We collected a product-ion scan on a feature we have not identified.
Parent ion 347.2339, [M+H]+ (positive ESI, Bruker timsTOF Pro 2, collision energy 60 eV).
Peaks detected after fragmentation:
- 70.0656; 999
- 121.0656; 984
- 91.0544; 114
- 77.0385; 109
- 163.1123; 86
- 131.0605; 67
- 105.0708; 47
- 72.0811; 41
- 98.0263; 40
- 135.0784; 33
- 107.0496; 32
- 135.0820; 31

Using [M+H]+, the arithmetic 347.2339 - 1.0073 gives 346.2266 Da for M.
Formula: C20H30N2O3, +2.8 ppm, RDBE 7 (one of 20 candidates at 10 ppm).
Product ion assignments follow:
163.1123 C11H15O+, loss of C9H16N2O2
121.0656 C8H9O+, loss of C12H22N2O2
91.0544 C7H7+, loss of C13H24N2O3
77.0385 C6H5+, loss of C14H26N2O3; phenyl
70.0656 C4H8N+, loss of C16H23NO3; pyrrolinium (proline/pyrrolidine immonium)
Here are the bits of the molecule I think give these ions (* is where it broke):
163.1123 *CC(C)(C)c1ccc(OC)cc1
77.0385 *c1ccc(*)cc1
Correct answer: O(C)c1ccc(C(C)(C)CNC(=O)C2CCCN2C(=O)CCC)cc1 with formula C20H30N2O3
